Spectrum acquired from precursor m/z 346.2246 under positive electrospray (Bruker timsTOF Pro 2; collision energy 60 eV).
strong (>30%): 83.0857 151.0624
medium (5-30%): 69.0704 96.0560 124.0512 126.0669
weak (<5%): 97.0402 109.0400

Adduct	[M+H]+
Candidate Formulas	C13H30F3N5S (-0.2 ppm), C9H29FN9O2P (+2.1 ppm), C18H27N5O2 (+2.5 ppm), C23H27N3 (-9.2 ppm); 18 CHNOPSFCl formulas within 10 ppm
Formula	C18H27N5O2
Fragments	151.0624 C6H7N4O+; 83.0857 C6H11+; 69.0704 C5H9+
Rdbe	8
Smiles	CC(C)C1CCC(C(=O)N(C)Cc2nnc3c(=O)n(C)ccn23)CC1
